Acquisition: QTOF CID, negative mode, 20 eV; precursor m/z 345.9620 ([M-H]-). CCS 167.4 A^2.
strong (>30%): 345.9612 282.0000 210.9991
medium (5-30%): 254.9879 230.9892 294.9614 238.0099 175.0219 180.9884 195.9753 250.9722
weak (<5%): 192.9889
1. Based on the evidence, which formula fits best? C12H10ClNO5S2
2. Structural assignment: COc1cc(S(=O)(=O)Nc2ccsc2)c(Cl)cc1C(=O)O
